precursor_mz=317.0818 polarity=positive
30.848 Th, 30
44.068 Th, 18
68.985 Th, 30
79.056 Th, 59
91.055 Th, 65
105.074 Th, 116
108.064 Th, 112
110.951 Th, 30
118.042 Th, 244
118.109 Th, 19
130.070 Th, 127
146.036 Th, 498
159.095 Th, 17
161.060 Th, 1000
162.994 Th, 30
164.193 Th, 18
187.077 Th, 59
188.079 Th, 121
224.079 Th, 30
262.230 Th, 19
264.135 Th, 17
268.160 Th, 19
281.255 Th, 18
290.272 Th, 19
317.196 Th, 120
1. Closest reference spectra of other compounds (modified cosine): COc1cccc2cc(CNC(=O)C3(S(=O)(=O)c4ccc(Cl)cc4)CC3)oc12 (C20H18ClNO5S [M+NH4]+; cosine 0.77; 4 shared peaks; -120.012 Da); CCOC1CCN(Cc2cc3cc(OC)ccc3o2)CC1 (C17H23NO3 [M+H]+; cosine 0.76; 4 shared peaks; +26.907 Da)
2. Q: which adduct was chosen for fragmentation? [M+H]+
3. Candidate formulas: C13H18ClN2O3P (+0.5 ppm), C13H12N6O2S (+0.9 ppm), C9H17FN2O7S (+1.5 ppm), C14H13N4O3P (+6.3 ppm); 71 CHNOPSFCl formulas within 10 ppm
4. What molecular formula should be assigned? C13H12N6O2S
5. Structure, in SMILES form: c1ccc(-n2cnnn2)cc1S(=O)(=O)N(C)c1cccnc1
6. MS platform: Bruker timsTOF Pro 2
7. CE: stepped 20/40/60 eV
8. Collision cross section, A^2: 187.4
